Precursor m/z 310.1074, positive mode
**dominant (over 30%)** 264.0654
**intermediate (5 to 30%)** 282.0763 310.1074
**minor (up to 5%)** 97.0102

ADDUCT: [M+H]+
FORMULA: C18H15NO4
PRECURSOR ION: C18H16NO4+
SMILES: CCOC(=O)c1cc(Oc2ccccc2)c2ccccn2c1=O
INSTRUMENT: Orbitrap ID-X
COLLISION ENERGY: 15% (normalized)
